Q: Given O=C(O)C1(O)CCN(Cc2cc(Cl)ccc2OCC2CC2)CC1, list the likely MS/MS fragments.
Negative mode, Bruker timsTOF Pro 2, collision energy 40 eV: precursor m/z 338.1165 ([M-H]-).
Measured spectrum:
peak_mz:69.0340; i:25; ion:C4H5O-
peak_mz:97.0295; i:3; ion:C5H5O2-
peak_mz:124.0400; i:18; ion:C6H6NO2-
peak_mz:126.9957; i:9; ion:C6H4ClO-
peak_mz:140.0034; i:12; ion:C7H5ClO-
peak_mz:142.0506; i:15; ion:C6H8NO3-
peak_mz:153.0122; i:2; ion:C8H6ClO-
peak_mz:156.0219; i:100; ion:C7H7ClNO-
peak_mz:156.0662; i:5; ion:C7H10NO3-
peak_mz:168.0227; i:4; ion:C8H7ClNO-
peak_mz:220.0518; i:4; ion:C12H11ClNO-
peak_mz:338.1154; i:25; ion:C17H21ClNO4-
CCS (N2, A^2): 206.1
